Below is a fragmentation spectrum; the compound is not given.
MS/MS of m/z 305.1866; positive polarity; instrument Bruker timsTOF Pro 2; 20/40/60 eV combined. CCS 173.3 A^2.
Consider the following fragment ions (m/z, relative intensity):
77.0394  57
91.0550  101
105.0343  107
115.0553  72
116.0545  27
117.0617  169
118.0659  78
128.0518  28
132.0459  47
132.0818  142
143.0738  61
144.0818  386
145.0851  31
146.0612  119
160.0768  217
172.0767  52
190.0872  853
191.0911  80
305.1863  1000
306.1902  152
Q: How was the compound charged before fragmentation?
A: [M+H]+
Q: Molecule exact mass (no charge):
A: 304.1787
Q: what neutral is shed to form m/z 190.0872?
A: C6H13NO
Q: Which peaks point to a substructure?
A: 105.0343 = benzoyl, 77.0394 = phenyl
Q: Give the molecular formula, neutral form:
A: C17H24N2O3
Q: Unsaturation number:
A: 7
Q: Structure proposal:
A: O=C(NCCC1CCCO1)c1ccccc1N1CCOCC1
